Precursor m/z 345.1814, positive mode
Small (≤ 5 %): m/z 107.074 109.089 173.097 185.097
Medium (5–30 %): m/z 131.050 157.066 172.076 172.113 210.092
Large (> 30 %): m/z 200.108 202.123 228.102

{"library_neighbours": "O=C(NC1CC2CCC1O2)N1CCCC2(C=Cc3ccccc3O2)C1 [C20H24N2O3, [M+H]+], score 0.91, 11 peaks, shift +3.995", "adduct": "[M+H]+", "formula": "C19H24N2O4", "precursor_ion": "C19H25N2O4+", "smiles": "COC1COCC1NC(=O)N1CCCC2(C=Cc3ccccc3O2)C1", "instrument": "Bruker timsTOF Pro 2", "collision_energy": "40 eV", "ccs": "175.8"}
